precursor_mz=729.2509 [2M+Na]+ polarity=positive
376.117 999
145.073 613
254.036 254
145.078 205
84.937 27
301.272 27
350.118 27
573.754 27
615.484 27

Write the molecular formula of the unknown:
C18H19N5OS
In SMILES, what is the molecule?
CSc1cnn(-c2ccccc2)c1NC(=O)NCc1cccc(C)n1
Instrument:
Bruker timsTOF Pro 2
Collision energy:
40 eV
Collision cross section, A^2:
258.6
